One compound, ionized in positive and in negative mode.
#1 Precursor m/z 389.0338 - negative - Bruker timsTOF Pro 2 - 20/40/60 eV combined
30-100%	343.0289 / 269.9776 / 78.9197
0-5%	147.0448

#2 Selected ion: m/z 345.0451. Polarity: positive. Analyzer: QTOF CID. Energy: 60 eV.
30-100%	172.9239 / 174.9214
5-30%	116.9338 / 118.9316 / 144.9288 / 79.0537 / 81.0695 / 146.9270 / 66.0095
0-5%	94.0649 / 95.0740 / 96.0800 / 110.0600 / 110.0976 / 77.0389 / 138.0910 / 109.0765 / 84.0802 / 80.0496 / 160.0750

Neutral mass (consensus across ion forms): 344.0356 from 389.0338 as [M+HCOO]-; 344.0378 from 345.0451 as [M+H]+
1. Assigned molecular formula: C13H17BrN2O4
2. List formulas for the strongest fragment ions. from the [M+H]+ precursor, 172.9239 C5H2BrO2+; 144.9288 C4H2BrO+; 116.9338 C3H2Br+; 81.0695 C6H9+; 79.0537 C6H7+
3. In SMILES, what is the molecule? CNC(=O)CC1(O)CCCN(C(=O)c2ccc(Br)o2)C1
4. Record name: 2-[1-(5-bromofuran-2-carbonyl)-3-hydroxypiperidin-3-yl]-N-methylacetamide
